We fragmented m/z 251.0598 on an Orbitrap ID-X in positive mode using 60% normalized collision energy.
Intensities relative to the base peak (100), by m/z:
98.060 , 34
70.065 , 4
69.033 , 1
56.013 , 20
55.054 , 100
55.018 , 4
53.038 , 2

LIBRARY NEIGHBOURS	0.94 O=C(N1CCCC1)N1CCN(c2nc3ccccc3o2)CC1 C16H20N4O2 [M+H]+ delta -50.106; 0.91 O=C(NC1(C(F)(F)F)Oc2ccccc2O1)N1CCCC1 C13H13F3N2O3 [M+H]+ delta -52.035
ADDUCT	[M+H]+
NEUTRAL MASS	250.0524
FORMULA	C10H10N4O2S
RDBE	8
SMILES	s1cnc(-c2nnc(C(=O)N3CCCC3)o2)c1
